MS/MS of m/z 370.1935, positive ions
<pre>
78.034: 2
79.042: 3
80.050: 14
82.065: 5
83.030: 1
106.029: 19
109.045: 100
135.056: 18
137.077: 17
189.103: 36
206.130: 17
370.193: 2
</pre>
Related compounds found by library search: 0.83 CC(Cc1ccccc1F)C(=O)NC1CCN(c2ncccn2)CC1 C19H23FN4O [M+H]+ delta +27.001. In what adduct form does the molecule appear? [M+H]+. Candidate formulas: C21H24FN3O2 (+2.6 ppm), C13H28FN5O4S (+4.4 ppm), C15H29ClFN3O4 (+8.6 ppm); 50 CHNOPSFCl formulas within 10 ppm. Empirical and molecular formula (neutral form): C21H24FN3O2. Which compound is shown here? 3-(2-fluorophenyl)-2-methyl-N-[1-(pyridine-4-carbonyl)piperidin-4-yl]propanamide. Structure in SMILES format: CC(Cc1ccccc1F)C(=O)NC1CCN(C(=O)c2ccncc2)CC1. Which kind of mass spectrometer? Bruker timsTOF Pro 2. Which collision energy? 40 eV. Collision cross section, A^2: 190.7.
